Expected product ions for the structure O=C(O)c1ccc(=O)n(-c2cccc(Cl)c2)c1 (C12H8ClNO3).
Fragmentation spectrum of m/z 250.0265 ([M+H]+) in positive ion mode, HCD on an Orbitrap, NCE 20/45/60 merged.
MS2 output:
- dominant (30-100%): 250.0264
- intermediate (5-30%): 78.0335 129.0099 139.0055 140.0340 141.0570 204.0210
- minor (0-5%): 51.0228 75.0226 95.0125 112.0390 138.0103 149.0151 176.0262 214.0498 222.0316
